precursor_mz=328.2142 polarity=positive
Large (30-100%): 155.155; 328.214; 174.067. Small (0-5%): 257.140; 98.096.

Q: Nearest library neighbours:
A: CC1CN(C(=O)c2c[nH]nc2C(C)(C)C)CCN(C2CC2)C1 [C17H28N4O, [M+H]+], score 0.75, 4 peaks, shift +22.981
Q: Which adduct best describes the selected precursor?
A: [M+H]+
Q: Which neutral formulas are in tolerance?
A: C18H25N5O (+3.1 ppm), C13H31FN3O3P (-5.4 ppm), C15H31F2NO2S (+7.8 ppm); 16 CHNOPSFCl formulas within 10 ppm
Q: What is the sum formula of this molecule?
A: C18H25N5O
Q: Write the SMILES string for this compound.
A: CC1CN(C(=O)c2c[nH]cc2-c2cnn(C)c2)CCN(C2CC2)C1
Q: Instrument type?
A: Bruker timsTOF Pro 2
Q: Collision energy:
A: 20 eV
Q: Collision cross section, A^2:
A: 172.4
